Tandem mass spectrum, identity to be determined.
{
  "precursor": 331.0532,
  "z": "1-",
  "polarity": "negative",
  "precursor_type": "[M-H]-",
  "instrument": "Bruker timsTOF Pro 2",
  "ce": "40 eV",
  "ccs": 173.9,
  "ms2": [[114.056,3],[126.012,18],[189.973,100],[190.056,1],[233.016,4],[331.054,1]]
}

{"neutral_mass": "332.0598", "precursor_ion": "C13H16ClN2O4S-", "fragments": "233.016 C8H10ClN2O2S-, 189.973 C6H5ClNO2S-", "formula": "C13H17ClN2O4S", "rdbe": "6", "groups": "amide, sulfonamide, benzene ring, aryl chloride", "smiles": "O=C(NCCNS(=O)(=O)c1cccc(Cl)c1)C1CCCO1"}
